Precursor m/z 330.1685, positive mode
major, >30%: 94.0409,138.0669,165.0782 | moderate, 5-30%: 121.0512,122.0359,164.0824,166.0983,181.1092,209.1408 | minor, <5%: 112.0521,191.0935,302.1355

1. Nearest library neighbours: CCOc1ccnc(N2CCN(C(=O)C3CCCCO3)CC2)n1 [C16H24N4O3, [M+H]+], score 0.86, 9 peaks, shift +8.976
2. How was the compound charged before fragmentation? [M+H]+
3. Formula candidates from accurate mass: C14H24ClN5O2 (-1.9 ppm), C15H19N7O2 (+3.6 ppm), C12H29ClN3O3P (-6.9 ppm), C14H26F3NO2S (-7.3 ppm); 37 CHNOPSFCl formulas within 10 ppm
4. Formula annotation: C15H19N7O2
5. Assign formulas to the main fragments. 209.1408 C10H17N4O+; 181.1092 C8H13N4O+; 165.0782 C7H9N4O+; 138.0669 C6H8N3O+; 94.0409 C4H4N3+
6. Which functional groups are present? amide; piperazine; pyrimidine
7. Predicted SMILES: CCOc1ccnc(N2CCN(C(=O)c3nccnc3N)CC2)n1
8. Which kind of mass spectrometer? Bruker timsTOF Pro 2
9. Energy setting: 40 eV
